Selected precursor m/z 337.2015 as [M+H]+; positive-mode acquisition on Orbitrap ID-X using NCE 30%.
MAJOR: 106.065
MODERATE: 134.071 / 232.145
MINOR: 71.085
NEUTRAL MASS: 336.1950
PRECURSOR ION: C20H25N4O+
FRAGMENTS: 232.145 C13H18N3O+; 134.071 C7H8N3+; 106.065 C7H8N+
FORMULA: C20H24N4O
RDBE: 11
GROUPS: amide, benzene ring, pyridine, imidazole
SMILES: CCC(CC)C(=O)Nc1nc2ccccc2n1CCc1ccccn1
